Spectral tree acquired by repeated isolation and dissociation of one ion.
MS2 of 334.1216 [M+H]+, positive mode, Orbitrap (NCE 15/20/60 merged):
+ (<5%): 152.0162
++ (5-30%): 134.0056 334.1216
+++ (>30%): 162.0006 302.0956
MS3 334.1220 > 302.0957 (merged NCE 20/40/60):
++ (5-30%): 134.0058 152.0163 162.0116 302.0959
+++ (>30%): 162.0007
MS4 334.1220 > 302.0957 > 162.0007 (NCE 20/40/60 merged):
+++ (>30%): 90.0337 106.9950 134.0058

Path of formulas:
C16H20N3O3S+ -(CH4O)-> C15H16N3O2S+ -(C7H12N2O)-> C8H4NOS+
State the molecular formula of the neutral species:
C16H19N3O3S
Any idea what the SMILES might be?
COC(=O)N1CCC(CNC(=O)c2ccc3ncsc3c2)CC1
